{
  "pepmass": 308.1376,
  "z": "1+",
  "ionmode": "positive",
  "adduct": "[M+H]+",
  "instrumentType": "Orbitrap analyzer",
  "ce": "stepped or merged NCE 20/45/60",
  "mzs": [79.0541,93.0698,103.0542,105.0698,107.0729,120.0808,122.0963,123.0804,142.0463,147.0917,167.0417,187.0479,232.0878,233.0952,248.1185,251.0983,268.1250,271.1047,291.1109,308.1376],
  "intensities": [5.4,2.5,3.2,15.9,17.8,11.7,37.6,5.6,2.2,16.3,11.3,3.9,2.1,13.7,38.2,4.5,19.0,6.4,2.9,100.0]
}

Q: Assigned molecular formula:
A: C16H16F3N3
Q: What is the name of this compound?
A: 1A-116
Q: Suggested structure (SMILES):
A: Cc1cc(C)cc(NC(N)=Nc2ccccc2C(F)(F)F)c1
